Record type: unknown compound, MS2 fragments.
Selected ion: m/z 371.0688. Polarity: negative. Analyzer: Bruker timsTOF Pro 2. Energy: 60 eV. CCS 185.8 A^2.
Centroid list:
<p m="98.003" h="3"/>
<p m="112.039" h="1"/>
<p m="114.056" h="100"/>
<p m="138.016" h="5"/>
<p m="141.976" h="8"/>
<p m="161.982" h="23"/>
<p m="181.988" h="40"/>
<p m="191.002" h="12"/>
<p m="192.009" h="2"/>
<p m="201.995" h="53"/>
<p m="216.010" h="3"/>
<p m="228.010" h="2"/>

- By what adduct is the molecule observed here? [M-H]-
- Neutral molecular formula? C16H15F3N2O3S
- Which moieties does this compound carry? carboxylic acid, amide, benzene ring, pyrrolidine, thiazole, trifluoromethyl
- Structure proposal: O=C(O)C1CCCN1C(=O)CCc1nc2cc(C(F)(F)F)ccc2s1
